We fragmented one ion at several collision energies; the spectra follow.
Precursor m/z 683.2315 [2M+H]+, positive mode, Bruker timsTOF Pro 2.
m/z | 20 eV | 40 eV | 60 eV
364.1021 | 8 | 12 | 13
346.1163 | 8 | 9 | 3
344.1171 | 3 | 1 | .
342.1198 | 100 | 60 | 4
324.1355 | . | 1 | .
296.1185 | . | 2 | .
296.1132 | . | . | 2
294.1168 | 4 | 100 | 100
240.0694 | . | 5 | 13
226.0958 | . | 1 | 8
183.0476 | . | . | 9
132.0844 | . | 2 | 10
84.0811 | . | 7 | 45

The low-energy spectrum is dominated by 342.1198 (C16H24NO3S2+), the high-energy spectrum by 294.1168 (C15H20NO3S+).
1. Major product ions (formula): 342.1198 C16H24NO3S2+, 294.1168 C15H20NO3S+, 240.0694 C11H14NO3S+, 84.0811 C5H10N+
2. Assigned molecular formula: C16H23NO3S2
3. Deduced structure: CCS(=O)(=O)c1cccc(CC(=O)N2CCCC2CSC)c1
